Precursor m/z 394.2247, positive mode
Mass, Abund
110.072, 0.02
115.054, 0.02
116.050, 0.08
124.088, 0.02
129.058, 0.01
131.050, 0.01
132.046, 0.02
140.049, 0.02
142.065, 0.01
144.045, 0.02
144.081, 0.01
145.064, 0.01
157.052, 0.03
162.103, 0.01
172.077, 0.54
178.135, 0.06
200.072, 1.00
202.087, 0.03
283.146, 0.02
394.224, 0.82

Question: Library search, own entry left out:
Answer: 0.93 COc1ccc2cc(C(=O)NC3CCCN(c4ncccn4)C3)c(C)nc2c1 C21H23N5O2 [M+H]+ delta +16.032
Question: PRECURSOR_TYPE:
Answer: [M+H]+
Question: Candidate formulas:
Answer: C22H27N5O2 (+2.4 ppm), C18H33ClFN3O3 (-5.1 ppm), C16H32ClN5O4 (+8.0 ppm); 45 CHNOPSFCl formulas within 10 ppm
Question: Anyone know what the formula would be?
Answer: C22H27N5O2
Question: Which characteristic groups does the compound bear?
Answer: amide, methoxy, benzene ring, pyridine, piperidine, pyrazole
Question: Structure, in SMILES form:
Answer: C1CCC(NC(=O)c2cc3ccc(OC)cc3nc2C)CN1c1cc(C)nn1C
Question: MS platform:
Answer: Bruker timsTOF Pro 2
Question: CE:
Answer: 20/40/60 eV combined
Question: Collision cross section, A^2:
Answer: 193.6
